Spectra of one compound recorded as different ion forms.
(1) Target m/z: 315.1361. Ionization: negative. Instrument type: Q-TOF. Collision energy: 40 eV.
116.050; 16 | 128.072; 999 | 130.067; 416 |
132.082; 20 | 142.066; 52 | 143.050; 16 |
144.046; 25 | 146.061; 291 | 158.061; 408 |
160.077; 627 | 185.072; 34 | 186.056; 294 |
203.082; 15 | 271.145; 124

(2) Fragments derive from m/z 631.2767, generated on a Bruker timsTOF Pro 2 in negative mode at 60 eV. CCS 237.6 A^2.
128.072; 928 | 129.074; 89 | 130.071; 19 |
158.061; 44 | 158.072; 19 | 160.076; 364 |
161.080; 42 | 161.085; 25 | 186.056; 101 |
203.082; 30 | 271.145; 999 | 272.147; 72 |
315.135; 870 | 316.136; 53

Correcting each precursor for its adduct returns 316.1434 from 315.1361 as [M-H]-, 316.1420 from 631.2767 as [2M-H]-.
FORMULA: C17H20N2O4
FRAGMENTS: from the [M-H]- precursor, 186.056 C11H8NO2-, 160.077 C10H10NO-, 158.061 C10H8NO-, 130.067 C9H8N-, 128.072 C6H10NO2-
SMILES: O=C(O)C1CCCN(C(=O)CN2C(=O)CCc3ccccc32)C1
